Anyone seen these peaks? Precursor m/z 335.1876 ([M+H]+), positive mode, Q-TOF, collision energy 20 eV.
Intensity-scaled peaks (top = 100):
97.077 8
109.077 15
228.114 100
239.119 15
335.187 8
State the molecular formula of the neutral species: C20H22N4O. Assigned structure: c1(C)nn(C)cc1CNc1cccc(C(=O)N(C)c2ccccc2)c1.
